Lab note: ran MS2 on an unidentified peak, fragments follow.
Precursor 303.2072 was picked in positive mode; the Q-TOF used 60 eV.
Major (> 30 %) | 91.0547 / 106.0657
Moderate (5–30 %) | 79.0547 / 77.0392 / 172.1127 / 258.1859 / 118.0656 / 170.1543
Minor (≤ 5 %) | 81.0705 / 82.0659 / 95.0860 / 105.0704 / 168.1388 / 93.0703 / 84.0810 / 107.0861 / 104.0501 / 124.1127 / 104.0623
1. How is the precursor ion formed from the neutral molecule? [M+H]+
2. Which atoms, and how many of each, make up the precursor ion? C18H27N2O2+
3. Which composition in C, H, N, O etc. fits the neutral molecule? C18H26N2O2
4. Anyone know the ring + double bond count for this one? 7
5. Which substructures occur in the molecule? amide; primary amine; benzene ring; piperidine
6. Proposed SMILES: c1cccc(C(N)C(=O)N2CCC(C3CCOCC3)CC2)c1
7. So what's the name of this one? 2-amino-1-[4-(oxan-4-yl)piperidin-1-yl]-2-phenylethan-1-one
